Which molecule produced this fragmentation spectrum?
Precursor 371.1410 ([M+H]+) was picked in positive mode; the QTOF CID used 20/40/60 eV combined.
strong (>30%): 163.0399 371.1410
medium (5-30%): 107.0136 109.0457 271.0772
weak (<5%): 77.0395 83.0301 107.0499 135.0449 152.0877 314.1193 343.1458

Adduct [M+H]+ -> M = 371.1410 - 1.0073 = 370.1337 Da
Elemental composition C20H19FN2O4 (+2.3 ppm, RDBE 12), picked from 103 formulas within 10 ppm.
Sub-formulas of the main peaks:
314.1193 C18H17FNO3+, loss of C2H3NO
109.0457 C7H6F+, loss of C13H14N2O4; fluorobenzyl
Result: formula C20H19FN2O4, SMILES O=C1CN(C(=O)c2cccc3c2OCCO3)CCN1Cc1cccc(F)c1
